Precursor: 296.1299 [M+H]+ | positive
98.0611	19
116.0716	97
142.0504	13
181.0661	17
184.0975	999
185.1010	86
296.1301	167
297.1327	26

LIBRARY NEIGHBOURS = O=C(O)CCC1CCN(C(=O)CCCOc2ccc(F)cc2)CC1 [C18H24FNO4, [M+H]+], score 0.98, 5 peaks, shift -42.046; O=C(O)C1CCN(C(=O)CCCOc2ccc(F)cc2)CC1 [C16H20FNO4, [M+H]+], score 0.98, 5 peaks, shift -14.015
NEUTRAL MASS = 295.1220
FORMULA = C15H18FNO4
FRAGMENTS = 116.0716 C5H10NO2+
GROUPS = carboxylic acid; amide; benzene ring; pyrrolidine; aryl fluoride
SMILES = O=C(O)C1CCN(C(=O)CCCOc2cccc(F)c2)C1
INSTRUMENT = Bruker timsTOF Pro 2
COLLISION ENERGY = 20 eV
CCS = 170.0
